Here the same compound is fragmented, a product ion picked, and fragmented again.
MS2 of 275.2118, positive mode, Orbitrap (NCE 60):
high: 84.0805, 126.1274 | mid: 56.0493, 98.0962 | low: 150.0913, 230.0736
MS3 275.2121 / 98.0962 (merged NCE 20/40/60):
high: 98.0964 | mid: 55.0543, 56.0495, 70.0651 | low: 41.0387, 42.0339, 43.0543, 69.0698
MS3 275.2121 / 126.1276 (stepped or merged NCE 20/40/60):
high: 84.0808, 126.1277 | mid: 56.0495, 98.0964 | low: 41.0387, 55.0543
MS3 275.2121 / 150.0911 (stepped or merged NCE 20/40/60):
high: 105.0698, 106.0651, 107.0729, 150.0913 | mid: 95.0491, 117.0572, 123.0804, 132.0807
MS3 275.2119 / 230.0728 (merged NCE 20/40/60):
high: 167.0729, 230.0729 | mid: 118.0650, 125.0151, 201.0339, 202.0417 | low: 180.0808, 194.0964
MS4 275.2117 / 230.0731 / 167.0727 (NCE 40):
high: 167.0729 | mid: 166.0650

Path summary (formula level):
C17H27N2O+, minus C11H15NO gives C6H12N+
C17H27N2O+, minus C9H11NO gives C8H16N+
C17H27N2O+, minus C8H15N gives C9H12NO+
C17H27N2O+, minus H17N2 gives C17H10O+
Adduct: [M+H]+
Formula: C17H26N2O
Name: Ropivacaine
Smiles: CCCN1CCCCC1C(=O)Nc1c(C)cccc1C
